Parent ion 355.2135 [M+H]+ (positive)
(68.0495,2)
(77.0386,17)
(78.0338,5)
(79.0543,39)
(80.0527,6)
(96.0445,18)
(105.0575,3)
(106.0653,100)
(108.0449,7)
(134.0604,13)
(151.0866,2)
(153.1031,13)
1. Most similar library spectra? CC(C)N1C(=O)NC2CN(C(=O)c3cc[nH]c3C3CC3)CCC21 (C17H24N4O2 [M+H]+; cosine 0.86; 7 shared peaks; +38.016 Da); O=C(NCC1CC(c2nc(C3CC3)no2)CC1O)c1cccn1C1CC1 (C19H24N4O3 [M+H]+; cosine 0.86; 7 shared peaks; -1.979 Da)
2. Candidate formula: C20H26N4O2
3. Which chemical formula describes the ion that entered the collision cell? C20H27N4O2+
4. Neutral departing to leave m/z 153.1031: C12H14N2O
5. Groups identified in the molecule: amide, tertiary amine, pyridine, pyrrolidine
6. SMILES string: CN(C)Cc1cc(OC2CCN(C(=O)c3cc[nH]c3C3CC3)C2)ccn1
7. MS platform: Bruker timsTOF Pro 2
8. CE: 60 eV
9. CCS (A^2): 177.8
